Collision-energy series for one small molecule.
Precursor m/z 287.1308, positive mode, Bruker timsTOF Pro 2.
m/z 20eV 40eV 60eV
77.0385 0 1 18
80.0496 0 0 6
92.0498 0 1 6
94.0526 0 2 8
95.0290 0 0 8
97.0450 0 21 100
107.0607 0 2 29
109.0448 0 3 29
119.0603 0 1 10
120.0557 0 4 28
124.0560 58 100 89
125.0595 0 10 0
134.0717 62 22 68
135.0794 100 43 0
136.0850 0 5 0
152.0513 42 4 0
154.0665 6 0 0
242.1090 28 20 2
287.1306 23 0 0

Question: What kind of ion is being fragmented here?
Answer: [M+H]+
Question: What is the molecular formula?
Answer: C15H15FN4O
Question: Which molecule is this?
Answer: 2-(4-fluorophenyl)-2-{5H,6H,7H,8H-pyrido[3,4-d]pyrimidin-7-yl}acetamide
Question: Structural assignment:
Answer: NC(=O)C(c1ccc(F)cc1)N1CCc2cncnc2C1
